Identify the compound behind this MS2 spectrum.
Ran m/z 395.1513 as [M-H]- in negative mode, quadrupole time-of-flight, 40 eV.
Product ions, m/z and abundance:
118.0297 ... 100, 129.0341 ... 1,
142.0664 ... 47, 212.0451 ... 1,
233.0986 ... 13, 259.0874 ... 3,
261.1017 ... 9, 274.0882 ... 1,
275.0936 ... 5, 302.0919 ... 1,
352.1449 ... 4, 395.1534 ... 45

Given [M-H]-, one obtains M = 395.1513 + 1.0073 = 396.1586 Da.
Neutral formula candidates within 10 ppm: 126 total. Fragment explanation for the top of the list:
C24H20N4O2 -0.1 ppm, 100%
C15H22FN8O2P -0.4 ppm, 100%
C14H18F2N10O2 +0.9 ppm, 100%
C21H21FN4O3 -3.0 ppm, 100%
Fragment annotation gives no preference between C24H20N4O2 and C14H18F2N10O2; C24H20N4O2 is the formula (-0.1 ppm, RDBE 17).
Taking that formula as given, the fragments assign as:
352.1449 C23H18N3O-, loss of isocyanic acid (CHNO)
275.0936 C16H11N4O-, loss of C8H8O
261.1017 C17H13N2O-, loss of C7H6N2O
142.0664 C10H8N-, loss of C14H11N3O2
118.0297 C7H4NO-, loss of C17H15N3O
Solution: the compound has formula C24H20N4O2 and SMILES Cc1ccc(C2c3c(-c4ccccc4O)n[nH]c3C(=O)N2Cc2cccnc2)cc1.
